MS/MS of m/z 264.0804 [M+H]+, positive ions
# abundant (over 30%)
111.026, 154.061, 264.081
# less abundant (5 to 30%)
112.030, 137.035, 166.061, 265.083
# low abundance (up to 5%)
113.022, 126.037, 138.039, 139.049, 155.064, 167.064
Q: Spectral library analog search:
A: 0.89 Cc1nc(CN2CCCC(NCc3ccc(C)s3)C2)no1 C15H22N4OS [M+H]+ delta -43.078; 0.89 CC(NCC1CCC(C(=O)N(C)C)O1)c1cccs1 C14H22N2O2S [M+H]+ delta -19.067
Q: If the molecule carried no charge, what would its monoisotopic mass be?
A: 263.0728
Q: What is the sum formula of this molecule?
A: C12H13N3O2S
Q: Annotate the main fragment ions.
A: 166.061 C7H8N3O2+, 154.061 C6H8N3O2+, 111.026 C6H7S+
Q: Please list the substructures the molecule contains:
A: amide; thiophene
Q: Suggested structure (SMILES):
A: Cc1ccsc1CNC(=O)c1ccc(=O)n(C)n1
Q: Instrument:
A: Bruker timsTOF Pro 2
Q: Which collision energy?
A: 20 eV
Q: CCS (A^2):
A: 167.4
